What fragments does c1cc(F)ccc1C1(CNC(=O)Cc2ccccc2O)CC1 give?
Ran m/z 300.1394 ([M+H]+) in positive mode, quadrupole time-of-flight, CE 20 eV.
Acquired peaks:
# m/z	Abundance	Annotation
107.050	16	C7H7O+
149.077	6	C10H10F+
152.071	2	C8H10NO2+
166.103	100	C10H13FN+
300.140	16	C18H19FNO2+
Ion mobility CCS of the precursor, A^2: 168.5
